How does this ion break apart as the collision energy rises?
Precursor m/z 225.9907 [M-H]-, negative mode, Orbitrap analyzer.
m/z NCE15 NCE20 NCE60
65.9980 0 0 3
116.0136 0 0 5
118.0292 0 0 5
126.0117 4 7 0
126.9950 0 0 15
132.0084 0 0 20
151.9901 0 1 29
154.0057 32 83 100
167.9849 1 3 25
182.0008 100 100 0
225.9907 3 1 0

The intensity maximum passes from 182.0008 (C8H5ClNO2-) at low energy to 154.0057 (C7H5ClNO-) at high energy.
Exercise: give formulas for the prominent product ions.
182.0008 C8H5ClNO2-; 167.9849 C7H3ClNO2-; 154.0057 C7H5ClNO-; 151.9901 C7H3ClNO-; 132.0084 C7H2NO2-
Which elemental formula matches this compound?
C9H6ClNO4
Write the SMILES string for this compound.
O=C(O)Cn1c(=O)oc2ccc(Cl)cc21
